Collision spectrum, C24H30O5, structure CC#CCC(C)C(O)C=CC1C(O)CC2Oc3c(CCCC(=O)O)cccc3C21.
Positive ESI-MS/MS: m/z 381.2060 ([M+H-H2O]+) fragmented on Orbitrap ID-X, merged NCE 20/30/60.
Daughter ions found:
91.0541 ... 27%
93.0697 ... 37%
105.0698 ... 30%
121.1011 ... 100%
123.0803 ... 28%
145.1012 ... 34%
171.0809 ... 30%
217.0866 ... 32%
